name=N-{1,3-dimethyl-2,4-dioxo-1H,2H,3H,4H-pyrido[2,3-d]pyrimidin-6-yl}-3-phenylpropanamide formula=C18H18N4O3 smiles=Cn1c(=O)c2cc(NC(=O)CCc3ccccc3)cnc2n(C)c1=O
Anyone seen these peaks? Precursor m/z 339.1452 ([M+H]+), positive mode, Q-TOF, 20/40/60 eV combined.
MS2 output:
STRONG: [207.0884 / 339.1459]
MEDIUM: [91.0547 / 93.0452 / 95.0607 / 105.0705 / 122.0718 / 150.0671 / 208.0862 / 282.1241]
WEAK: [123.0556 / 135.0440 / 151.0621 / 192.0657 / 206.0816 / 247.0831]
CCS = 179.6
